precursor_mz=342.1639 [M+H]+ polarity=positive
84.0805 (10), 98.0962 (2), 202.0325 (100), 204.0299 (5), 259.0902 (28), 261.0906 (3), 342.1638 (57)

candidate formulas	C15H26ClF2NO3 (-0.9 ppm), C19H23N3OS (+1.3 ppm), C13H26Cl2FN5 (+5.0 ppm), C11H22ClF2N7O (+7.0 ppm); 45 CHNOPSFCl formulas within 10 ppm
formula	C19H23N3OS
fragments	259.0902 C14H15N2OS+; 202.0325 C11H8NOS+; 84.0805 C5H10N+
smiles	C1CC(N(C(=O)c2ccc(-c3csc(C)n3)cc2)C2CC2)CCN1
instrument	Bruker timsTOF Pro 2
collision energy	20 eV
ccs	190.6
